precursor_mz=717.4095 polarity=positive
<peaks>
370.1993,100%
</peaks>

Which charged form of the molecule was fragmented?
[2M+Na]+
What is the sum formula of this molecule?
C20H29NO4
Determine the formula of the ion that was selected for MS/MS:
C40H58N2NaO8+
Instrument:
Bruker timsTOF Pro 2
Collision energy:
stepped 20/40/60 eV
Collision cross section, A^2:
265.7
